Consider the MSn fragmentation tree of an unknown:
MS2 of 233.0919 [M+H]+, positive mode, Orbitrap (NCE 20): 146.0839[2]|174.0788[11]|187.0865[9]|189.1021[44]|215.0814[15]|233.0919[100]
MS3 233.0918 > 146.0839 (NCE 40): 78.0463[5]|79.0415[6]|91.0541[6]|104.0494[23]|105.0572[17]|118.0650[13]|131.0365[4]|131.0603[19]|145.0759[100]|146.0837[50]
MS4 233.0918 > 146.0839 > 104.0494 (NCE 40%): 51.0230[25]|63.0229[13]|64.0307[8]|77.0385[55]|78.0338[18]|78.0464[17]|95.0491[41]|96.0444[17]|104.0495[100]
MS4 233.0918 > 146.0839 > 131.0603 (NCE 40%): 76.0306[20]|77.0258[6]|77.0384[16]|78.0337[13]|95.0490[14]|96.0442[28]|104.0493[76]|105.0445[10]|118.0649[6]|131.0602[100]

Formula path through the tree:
C12H13N2O3+ -(C3H3O3)-> C9H10N2+ -(C2H4N)-> C7H6N+
C12H13N2O3+ -(C3H3O3)-> C9H10N2+ -(CH3)-> C8H7N2+
Deduce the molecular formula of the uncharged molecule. C12H12N2O3. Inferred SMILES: COc1ccc(-n2nc(C(=O)O)cc2C)cc1.
